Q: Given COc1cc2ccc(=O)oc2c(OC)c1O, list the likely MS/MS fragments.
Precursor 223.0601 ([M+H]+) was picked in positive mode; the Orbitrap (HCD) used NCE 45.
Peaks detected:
mz,intensity
78.0464,16
105.0335,6
106.0413,13
134.0363,27
135.0442,31
162.0312,100
163.0391,10
178.0263,8
179.0342,30
190.0262,57
207.0290,43
208.0369,15
